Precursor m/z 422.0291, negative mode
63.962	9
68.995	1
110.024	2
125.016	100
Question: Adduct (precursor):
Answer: [M-H]-
Question: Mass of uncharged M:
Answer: 423.0366
Question: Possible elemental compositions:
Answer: C19H18ClNO4S2 (-0.5 ppm), C25H8ClF2N3 (-2.6 ppm), C12H15ClF5N5S2 (-3.3 ppm); 133 CHNOPSFCl formulas within 5 ppm
Question: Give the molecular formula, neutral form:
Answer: C19H18ClNO4S2
Question: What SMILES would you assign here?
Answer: O=C(NCCc1cccs1)c1ccc(CS(=O)(=O)Cc2ccccc2Cl)o1
Question: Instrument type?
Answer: Orbitrap ID-X
Question: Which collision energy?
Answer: 60% (normalized)
